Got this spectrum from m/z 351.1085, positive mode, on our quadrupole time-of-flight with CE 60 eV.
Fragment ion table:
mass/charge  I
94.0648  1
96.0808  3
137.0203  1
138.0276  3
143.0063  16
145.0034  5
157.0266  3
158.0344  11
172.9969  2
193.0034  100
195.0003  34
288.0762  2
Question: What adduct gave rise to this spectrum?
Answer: [M+H]+
Question: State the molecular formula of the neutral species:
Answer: C15H18ClF3N2O2
Question: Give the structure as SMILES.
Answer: NC(=O)CC1(O)CCCN(Cc2cc(C(F)(F)F)ccc2Cl)C1
